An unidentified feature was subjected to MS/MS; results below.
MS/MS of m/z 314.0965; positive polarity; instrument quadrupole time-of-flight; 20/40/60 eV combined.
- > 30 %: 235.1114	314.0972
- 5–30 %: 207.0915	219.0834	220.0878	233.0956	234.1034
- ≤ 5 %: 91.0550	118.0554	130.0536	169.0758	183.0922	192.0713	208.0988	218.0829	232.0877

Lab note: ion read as [M+H]+, so M = 314.0965 - 1.0073 = 313.0892 Da.
Taking C16H15N3O2S from the 52 candidates at 10 ppm (+2.3 ppm error, RDBE 11).
Reading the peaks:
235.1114 C15H13N3+, loss of CH3O2S
234.1034 C15H12N3+, loss of CH4O2S
233.0956 C15H11N3+, loss of CH5O2S
220.0878 C14H10N3+, loss of C2H6O2S
Which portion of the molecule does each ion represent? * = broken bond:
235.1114 *c1ccc2ncnc(Nc3cccc(C)c3)c2c1
234.1034 *c1ccc2ncnc(Nc3cccc(C)c3)c2c1
233.0956 *c1ccc2ncnc(Nc3cccc(C)c3)c2c1
220.0878 *c1cccc(Nc2ncnc3ccc(*)cc23)c1
Best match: Cc1cccc(Nc2ncnc3ccc(S(C)(=O)=O)cc23)c1 [C16H15N3O2S]
